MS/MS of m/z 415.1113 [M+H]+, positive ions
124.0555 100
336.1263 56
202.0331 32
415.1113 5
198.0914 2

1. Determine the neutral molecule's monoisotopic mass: 414.1050
2. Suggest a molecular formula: C21H19FN2O4S
3. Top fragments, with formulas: 336.1263 C20H17FN2O2+; 202.0331 C8H9FNO2S+; 124.0555 C7H7FN+
4. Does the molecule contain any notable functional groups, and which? amide; aniline nitrogen; sulfonamide; benzene ring; aryl fluoride
5. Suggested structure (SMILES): CS(=O)(=O)N(CC(=O)Nc1ccc(Oc2ccccc2)cc1)c1ccccc1F
6. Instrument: Orbitrap ID-X
7. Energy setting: NCE 20
